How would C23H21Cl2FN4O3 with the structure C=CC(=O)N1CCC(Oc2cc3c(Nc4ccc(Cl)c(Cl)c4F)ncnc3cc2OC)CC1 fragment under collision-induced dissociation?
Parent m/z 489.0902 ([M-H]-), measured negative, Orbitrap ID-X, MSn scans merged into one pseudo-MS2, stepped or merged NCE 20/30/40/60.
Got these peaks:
148.9911; 290
208.9674; 131
259.9777; 223
287.9725; 421
288.9804; 160
301.9880; 399
315.9670; 366
316.9749; 720
329.9828; 507
331.9983; 253
469.0822; 999
489.0884; 264
